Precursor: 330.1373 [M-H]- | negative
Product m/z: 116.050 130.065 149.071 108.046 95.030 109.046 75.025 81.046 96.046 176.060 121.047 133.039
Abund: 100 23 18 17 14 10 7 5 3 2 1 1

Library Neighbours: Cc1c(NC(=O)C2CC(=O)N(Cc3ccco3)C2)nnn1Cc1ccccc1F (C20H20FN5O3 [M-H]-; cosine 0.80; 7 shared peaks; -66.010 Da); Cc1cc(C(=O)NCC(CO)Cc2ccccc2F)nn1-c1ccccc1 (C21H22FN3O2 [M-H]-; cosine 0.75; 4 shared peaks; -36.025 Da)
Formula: C16H18FN5O2
Groups: amide, lactam, benzene ring, aryl fluoride
Smiles: Cc1c(NC(=O)C2(C)CNC(=O)C2)nnn1Cc1ccccc1F
Instrument: Bruker timsTOF Pro 2
Collision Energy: 60 eV
Ccs: 183.5
